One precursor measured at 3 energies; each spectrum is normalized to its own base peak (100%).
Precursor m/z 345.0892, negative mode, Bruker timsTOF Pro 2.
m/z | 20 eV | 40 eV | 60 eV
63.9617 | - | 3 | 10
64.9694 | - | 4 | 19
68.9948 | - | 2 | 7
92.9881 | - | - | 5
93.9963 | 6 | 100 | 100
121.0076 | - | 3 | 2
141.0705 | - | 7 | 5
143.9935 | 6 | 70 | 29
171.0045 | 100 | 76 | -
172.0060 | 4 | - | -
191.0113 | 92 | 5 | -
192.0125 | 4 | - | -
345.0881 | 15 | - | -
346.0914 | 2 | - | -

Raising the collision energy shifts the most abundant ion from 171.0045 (C3H5F2N2O2S-) to 93.9963 (CH4NO2S-).
{"adduct": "[M-H]-", "formula": "C15H17F3N2O2S", "smiles": "CN(CCc1cccc2ccccc12)S(=O)(=O)NCC(F)(F)F"}
